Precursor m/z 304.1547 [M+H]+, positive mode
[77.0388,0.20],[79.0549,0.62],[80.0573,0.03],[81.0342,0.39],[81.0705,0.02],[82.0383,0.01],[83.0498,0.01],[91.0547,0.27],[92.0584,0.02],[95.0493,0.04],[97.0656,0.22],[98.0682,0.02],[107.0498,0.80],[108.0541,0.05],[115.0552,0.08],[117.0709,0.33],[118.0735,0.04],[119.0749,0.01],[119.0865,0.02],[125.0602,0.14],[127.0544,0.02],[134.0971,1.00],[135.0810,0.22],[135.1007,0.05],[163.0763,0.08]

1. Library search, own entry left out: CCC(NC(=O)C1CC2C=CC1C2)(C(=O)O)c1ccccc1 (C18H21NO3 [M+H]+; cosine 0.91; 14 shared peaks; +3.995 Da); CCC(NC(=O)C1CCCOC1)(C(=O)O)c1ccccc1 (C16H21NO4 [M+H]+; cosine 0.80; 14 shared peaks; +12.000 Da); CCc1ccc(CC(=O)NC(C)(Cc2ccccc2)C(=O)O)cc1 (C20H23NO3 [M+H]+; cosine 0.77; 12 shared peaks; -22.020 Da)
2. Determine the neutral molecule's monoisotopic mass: 303.1471
3. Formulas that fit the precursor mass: C17H21NO4 (+1.2 ppm), C18H17N5 (-3.2 ppm), C12H21F4NO3 (+5.5 ppm), C18H22FNS (+5.7 ppm), C7H20ClF2N9 (-7.9 ppm); 23 CHNOPSFCl formulas within 10 ppm
4. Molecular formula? C17H21NO4
5. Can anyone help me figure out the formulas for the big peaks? 135.0810 C9H11O+; 134.0971 C9H12N+; 117.0709 C9H9+; 107.0498 C7H7O+; 97.0656 C6H9O+; 91.0547 C7H7+; 81.0342 C5H5O+; 79.0549 C6H7+
6. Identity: 2-({7-oxabicyclo[2.2.1]heptan-2-yl}formamido)-2-phenylbutanoic acid
7. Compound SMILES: CCC(NC(=O)C1CC2CCC1O2)(C(=O)O)c1ccccc1
8. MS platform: Bruker timsTOF Pro 2
9. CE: 40 eV
10. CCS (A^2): 168.2
